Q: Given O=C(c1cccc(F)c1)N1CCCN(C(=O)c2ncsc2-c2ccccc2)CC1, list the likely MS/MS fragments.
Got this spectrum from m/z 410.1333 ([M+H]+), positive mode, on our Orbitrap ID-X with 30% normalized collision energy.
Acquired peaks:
206.0270 999
123.0239 130
188.0165 101
410.1331 68
